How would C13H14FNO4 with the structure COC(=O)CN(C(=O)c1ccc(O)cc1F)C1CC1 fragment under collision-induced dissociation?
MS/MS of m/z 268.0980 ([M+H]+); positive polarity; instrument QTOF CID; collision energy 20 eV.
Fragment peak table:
Major at m/z 139.020 [C7H4FO2+] 130.087 [C6H12NO2+].
Minor at m/z 70.066 [C4H8N+].
Ion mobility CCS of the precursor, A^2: 221.2
